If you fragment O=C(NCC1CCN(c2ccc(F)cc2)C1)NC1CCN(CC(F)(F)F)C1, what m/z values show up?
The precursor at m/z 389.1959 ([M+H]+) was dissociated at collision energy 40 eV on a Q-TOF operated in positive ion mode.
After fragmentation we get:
INTENSE (> 30 %): 176.088,221.109
MODERATE (5–30 %): 152.069,169.096,178.104,195.075
FAINT (≤ 5 %): 110.022,124.057,150.072,167.044,195.130
